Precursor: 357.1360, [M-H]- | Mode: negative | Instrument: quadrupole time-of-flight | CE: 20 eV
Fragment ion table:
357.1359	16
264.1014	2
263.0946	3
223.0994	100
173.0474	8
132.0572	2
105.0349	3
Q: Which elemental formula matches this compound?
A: C21H18N4O2
Q: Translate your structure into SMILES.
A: Cc1n[nH]c2ncc(NC(=O)C(Oc3ccccc3)c3ccccc3)cc12
